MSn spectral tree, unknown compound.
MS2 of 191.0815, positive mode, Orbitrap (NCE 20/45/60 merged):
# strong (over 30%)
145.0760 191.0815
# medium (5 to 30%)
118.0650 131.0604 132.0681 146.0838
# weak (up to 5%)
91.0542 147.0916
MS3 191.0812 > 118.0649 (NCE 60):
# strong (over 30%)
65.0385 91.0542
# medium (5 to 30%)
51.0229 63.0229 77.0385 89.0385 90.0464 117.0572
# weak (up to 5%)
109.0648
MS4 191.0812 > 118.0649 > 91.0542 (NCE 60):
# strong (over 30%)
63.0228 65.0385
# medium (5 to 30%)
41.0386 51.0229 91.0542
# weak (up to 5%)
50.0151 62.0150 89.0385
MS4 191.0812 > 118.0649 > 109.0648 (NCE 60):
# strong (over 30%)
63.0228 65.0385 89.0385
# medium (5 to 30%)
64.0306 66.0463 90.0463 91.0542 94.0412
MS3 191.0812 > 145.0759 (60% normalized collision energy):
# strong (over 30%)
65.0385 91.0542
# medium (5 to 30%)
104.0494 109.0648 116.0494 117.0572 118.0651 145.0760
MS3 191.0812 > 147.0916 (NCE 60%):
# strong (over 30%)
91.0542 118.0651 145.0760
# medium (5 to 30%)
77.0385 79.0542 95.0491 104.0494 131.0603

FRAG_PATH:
C10H11N2O2+ -(CH2O2)-> C9H9N2+
C10H11N2O2+ -(CO2)-> C9H11N2+
1. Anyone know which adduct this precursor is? [M+H]+
2. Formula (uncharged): C10H10N2O2
3. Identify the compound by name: 2-(6-methyl-1H-1,3-benzodiazol-1-yl)acetic acid
4. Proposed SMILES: Cc1ccc2ncn(CC(=O)O)c2c1
